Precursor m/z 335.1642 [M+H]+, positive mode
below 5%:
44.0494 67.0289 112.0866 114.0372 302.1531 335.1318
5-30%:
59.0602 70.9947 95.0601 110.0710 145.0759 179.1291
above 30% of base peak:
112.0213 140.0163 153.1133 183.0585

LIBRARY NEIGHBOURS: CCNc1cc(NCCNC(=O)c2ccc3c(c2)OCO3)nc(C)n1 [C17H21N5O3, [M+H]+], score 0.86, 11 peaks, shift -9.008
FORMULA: C15H22N6OS
PRECURSOR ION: C15H23N6OS+
FRAGMENTS: 183.0585 C8H11N2OS+; 179.1291 C9H15N4+; 153.1133 C7H13N4+; 140.0163 C6H6NOS+; 112.0213 C5H6NS+; 110.0710 C5H8N3+; 95.0601 C5H7N2+; 59.0602 C2H7N2+
RDBE: 8
GROUPS: amide; thiazole; pyrimidine
SMILES: N(CCNC(=O)c1sc(C)nc1C)c1cc(NCC)nc(C)n1
INSTRUMENT: Orbitrap ID-X
COLLISION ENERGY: 60% (normalized)
